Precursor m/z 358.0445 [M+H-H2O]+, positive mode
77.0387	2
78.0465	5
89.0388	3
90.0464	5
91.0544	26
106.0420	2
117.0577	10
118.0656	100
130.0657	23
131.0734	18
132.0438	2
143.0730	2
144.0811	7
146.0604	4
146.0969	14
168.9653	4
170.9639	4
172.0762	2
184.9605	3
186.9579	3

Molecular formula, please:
C18H18BrNO3
Main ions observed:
130.0657 C9H8N+; 118.0656 C8H8N+; 91.0544 C7H7+
Structure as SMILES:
O=C(COc1ccc(Br)cc1CO)N1CCCc2ccccc21
Instrument:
Bruker timsTOF Pro 2
Energy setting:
60 eV
Collision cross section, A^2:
174.5
